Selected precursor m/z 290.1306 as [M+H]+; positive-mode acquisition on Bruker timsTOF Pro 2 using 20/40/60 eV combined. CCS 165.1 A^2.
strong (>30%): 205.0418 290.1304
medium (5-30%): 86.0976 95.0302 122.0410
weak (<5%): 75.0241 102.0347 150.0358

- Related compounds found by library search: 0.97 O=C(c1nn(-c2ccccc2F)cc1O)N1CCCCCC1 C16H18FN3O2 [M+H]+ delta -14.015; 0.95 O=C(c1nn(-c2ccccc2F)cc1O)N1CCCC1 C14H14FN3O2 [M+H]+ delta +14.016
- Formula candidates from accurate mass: C10H19F4N3S (-0.9 ppm), C15H16FN3O2 (+2.3 ppm), C13H21FNO3P (-3.4 ppm), C8H21F2N5S2 (+9.3 ppm); 25 CHNOPSFCl formulas within 10 ppm
- Assigned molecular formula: C15H16FN3O2
- Groups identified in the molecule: amide, benzene ring, piperidine, pyrazole, aryl fluoride
- Can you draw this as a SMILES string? O=C(c1nn(-c2ccccc2F)cc1O)N1CCCCC1
